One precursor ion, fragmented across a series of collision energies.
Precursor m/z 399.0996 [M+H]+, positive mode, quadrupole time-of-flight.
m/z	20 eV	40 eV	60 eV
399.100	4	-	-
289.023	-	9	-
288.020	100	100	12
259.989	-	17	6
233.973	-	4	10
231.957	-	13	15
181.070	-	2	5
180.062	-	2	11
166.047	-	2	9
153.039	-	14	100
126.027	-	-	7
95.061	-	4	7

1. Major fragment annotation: 288.020 C12H13BrF2N+; 259.989 C10H9BrF2N+; 231.957 C8H5BrF2N+
2. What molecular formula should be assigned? C17H21BrF2N4
3. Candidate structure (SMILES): Cn1nccc1CNCc1c(Br)cc(F)c(F)c1N1CCCCC1
